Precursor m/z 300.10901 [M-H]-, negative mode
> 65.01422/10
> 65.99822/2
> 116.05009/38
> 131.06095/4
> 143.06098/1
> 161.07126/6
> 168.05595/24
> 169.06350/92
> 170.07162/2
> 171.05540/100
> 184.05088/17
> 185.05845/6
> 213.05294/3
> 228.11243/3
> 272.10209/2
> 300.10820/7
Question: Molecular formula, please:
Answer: C14H15N5O3
Question: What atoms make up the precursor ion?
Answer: C14H14N5O3-
Question: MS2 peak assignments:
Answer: 184.05088 C10H6N3O-
Question: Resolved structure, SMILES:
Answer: COCCNC(=O)c1nnn2c1c(=O)[nH]c1cc(C)ccc12
Question: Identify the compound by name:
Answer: N-(2-METHOXYETHYL)-7-METHYL-4-OXO-4H,5H-[1,2,3]TRIAZOLO[1,5-A]QUINOXALINE-3-CARBOXAMIDE
Question: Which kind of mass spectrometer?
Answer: Orbitrap ID-X, MSn scans merged into one pseudo-MS2
Question: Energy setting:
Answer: stepped or merged NCE 20/30/40/60
